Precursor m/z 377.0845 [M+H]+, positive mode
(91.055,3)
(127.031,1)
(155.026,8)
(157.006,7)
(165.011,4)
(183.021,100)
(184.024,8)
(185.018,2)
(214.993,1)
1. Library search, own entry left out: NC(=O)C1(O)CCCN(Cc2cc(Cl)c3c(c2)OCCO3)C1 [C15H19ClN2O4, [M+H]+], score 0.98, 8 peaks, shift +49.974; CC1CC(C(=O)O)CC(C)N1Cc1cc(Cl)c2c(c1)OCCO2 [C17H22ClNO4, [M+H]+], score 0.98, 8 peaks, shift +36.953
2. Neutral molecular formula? C17H17ClN4O2S
3. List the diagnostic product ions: 91.055 = benzyl/tropylium
4. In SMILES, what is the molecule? Cc1nc2nc(SCc3cc(Cl)c4c(c3)OCCO4)nn2c(C)c1C
5. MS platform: Bruker timsTOF Pro 2
6. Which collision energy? 40 eV
7. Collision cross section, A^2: 182.1
